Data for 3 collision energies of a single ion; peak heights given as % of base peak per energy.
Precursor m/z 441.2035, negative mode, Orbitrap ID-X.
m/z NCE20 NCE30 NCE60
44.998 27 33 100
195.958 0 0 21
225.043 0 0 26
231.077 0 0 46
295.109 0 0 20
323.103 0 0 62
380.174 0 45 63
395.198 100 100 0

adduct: [M+HCOO]-
formula: C23H28N2O4
smiles: CCCCOc1ccc(C(=O)Nc2ccc(OC)c(N3CCCCC3=O)c2)cc1
